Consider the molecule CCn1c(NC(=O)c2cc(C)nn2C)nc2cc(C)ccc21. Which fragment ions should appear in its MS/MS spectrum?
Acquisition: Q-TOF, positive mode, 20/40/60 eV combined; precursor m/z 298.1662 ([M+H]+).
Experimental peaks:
Mass       Height     Ion
================================
97.076     334        C5H9N2+
123.056    625        C6H7N2O+
146.072    84         C8H8N3+
159.043    70
172.051    41         C9H6N3O+
174.067    495        C9H8N3O+
202.098    1000       C11H12N3O+
298.167    854        C16H20N5O+
Collision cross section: 174.9
